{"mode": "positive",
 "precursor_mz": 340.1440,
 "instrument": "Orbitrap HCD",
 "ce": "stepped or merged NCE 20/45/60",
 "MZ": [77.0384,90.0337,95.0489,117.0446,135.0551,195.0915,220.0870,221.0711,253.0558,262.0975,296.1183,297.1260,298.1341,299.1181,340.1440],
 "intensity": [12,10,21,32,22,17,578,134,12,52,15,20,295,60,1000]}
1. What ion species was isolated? [M+H]+
2. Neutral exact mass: 339.1372
3. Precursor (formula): C22H18N3O+
4. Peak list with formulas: 298.1341 C20H16N3+, 262.0975 C16H12N3O+, 220.0870 C14H10N3+
5. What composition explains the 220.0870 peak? C14H10N3+
6. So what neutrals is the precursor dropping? C2H2O (ketene) to 298.1341, C6H6 (benzene) to 262.0975
7. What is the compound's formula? C22H17N3O
8. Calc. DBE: 16
9. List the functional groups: amide, benzene ring
10. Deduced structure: CC(=O)Nc1ccc2nc(-c3ccccc3)c(-c3ccccc3)nc2c1
